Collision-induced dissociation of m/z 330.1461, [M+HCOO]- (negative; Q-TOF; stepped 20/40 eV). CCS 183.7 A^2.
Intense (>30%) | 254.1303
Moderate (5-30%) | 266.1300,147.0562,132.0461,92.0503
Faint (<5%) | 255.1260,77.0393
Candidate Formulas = C16H19N3O2 (+0.6 ppm), C15H24ClNO2 (-5.8 ppm), C10H21F2N3O4 (-7.4 ppm), C9H24N3O5P (+8.9 ppm); 22 CHNOPSFCl formulas within 10 ppm
Formula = C16H19N3O2
Smiles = Cc1ccc(CNC(=O)NC(CO)c2ccccc2)cn1
Name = 1-[(1S)-2-hydroxy-1-phenylethyl]-3-[(6-methylpyridin-3-yl)methyl]urea
